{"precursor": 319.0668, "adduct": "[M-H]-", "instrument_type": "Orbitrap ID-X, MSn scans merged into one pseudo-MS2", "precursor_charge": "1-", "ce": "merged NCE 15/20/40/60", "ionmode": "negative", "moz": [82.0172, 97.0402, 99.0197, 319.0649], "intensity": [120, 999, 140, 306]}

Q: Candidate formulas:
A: C14H13FN4O2S (-0.8 ppm), C9H16F3N2O5P (-2.6 ppm), C10H16ClF3N2O4 (-3.1 ppm); 38 CHNOPSFCl formulas within 5 ppm
Q: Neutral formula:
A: C14H13FN4O2S
Q: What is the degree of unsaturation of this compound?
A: 10
Q: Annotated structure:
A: Cc1cc(NC(=O)CN(C)c2nc3c(F)cccc3s2)no1
